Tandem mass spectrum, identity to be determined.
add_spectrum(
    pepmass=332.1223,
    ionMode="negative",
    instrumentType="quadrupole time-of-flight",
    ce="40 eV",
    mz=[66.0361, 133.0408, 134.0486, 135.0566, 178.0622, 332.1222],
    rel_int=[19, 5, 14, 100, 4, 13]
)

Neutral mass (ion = [M-H]-): 332.1223 + 1.0073 = 333.1296 Da.
Formula: C17H17F2N3O2, +2.1 ppm, RDBE 10 (one of 53 candidates at 10 ppm).
Fragment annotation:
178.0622 C8H8N3O2-, loss of C9H8F2
135.0566 C7H7N2O-, loss of C10H9F2NO
134.0486 C7H6N2O-, loss of C10H10F2NO
133.0408 C7H5N2O-, loss of C10H11F2NO
The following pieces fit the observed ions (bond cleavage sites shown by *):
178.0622 *NC(=O)c1cc(=O)[nH]c(C2CC2)n1
135.0566 *c1cc(=O)[nH]c(C2CC2)n1
134.0486 *c1cc(=O)[nH]c(C2CC2)n1
133.0408 *c1cc(=O)[nH]c(C2CC2)n1
Conclusion: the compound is CC(C)(NC(=O)c1cc(=O)[nH]c(C2CC2)n1)c1ccc(F)c(F)c1, formula C17H17F2N3O2.
